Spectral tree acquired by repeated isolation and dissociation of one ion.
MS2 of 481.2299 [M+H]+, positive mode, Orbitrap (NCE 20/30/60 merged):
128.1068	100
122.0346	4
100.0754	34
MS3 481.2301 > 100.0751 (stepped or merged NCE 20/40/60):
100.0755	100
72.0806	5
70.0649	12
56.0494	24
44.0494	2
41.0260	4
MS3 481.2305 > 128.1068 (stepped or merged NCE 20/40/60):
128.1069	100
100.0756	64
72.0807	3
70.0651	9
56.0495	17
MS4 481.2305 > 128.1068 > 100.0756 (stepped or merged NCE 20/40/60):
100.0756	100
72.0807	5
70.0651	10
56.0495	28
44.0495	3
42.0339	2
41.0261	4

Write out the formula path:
C23H29N8O4+ -(C18H19N7O3)-> C5H10NO+
C23H29N8O4+ -(C16H15N7O3)-> C7H14NO+ -(C2H4)-> C5H10NO+
So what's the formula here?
C23H28N8O4
Molecular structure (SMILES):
COc1c(OCCCN2CCOCC2)ccc2c3n(c(=NC(=O)c4cnc(N)nc4)nc12)CCN3
Identity:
Copanlisib
